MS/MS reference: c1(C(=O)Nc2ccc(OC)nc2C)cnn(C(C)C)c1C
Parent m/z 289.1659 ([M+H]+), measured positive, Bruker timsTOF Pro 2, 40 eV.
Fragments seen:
(109.040; 100) C5H5N2O+
(122.060; 7) C7H8NO+
(123.057; 2) C6H7N2O+
(124.063; 21) C6H8N2O+
(133.040; 3) C7H5N2O+
(137.071; 4) C7H9N2O+
(139.087; 20) C7H11N2O+
(140.071; 4)
(150.042; 12) C7H6N2O2+
(151.087; 26) C8H11N2O+
(165.066; 29) C8H9N2O2+
(215.093; 13) C11H11N4O+
(247.119; 25) C12H15N4O2+
(289.166; 4) C15H21N4O2+
CCS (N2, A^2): 174.8
